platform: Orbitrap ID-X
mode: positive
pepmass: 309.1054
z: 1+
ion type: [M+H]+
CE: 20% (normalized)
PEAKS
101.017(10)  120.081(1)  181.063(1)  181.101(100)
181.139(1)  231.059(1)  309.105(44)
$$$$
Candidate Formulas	C10H17F5N2OS (-0.2 ppm), C9H20Cl2F2N4O (-0.3 ppm), C18H16N2OS (-0.7 ppm); 26 CHNOPSFCl formulas within 5 ppm
Formula	C18H16N2OS
Smiles	CC(C(=O)Nc1nccs1)(c1ccccc1)c1ccccc1
